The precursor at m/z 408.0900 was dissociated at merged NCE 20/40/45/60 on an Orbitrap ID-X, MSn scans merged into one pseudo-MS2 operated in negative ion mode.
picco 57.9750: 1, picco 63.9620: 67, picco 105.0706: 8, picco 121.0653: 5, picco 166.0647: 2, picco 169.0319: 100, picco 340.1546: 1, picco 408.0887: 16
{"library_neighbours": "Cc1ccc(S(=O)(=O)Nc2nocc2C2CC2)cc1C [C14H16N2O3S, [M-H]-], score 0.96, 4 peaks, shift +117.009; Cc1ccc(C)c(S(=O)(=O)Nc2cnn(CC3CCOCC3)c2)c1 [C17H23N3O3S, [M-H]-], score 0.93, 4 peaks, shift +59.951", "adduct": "[M-H]-", "candidate_formulas": "C17H19F4NO4S (+0.5 ppm), C10H14ClF6N9 (+1.9 ppm), C22H19NO5S (-2.7 ppm), C18H15F4N5S (-2.8 ppm); 94 CHNOPSFCl formulas within 5 ppm", "formula": "C22H19NO5S", "smiles": "CCc1ccc(S(=O)(=O)Nc2cc3c(C(=O)O)c(C)oc3c3ccccc23)cc1"}
